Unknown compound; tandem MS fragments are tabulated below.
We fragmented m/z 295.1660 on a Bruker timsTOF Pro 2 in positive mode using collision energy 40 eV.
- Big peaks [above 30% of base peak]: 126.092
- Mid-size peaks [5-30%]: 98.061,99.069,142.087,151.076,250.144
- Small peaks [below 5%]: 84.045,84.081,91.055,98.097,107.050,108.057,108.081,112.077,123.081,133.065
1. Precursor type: [M+H]+
2. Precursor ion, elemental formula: C15H23N2O4+
3. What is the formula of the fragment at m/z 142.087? C7H12NO2+
4. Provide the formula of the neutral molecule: C15H22N2O4
5. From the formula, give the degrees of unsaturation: 6
6. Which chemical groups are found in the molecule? amide, methoxy, tertiary amine, benzene ring, morpholine
7. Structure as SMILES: COc1cccc(OCCN2CCOC(C)C2C(N)=O)c1
